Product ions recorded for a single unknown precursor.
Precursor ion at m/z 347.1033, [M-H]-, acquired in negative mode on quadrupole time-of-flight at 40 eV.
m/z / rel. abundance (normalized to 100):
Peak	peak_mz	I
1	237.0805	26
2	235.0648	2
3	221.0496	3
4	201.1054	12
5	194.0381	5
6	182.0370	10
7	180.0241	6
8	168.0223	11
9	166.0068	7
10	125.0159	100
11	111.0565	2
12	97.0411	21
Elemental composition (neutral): C15H17ClN6O2. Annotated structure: Cc1cc(Cl)ccc1C(=O)N1CCN(C(=O)Cn2cnnn2)CC1.
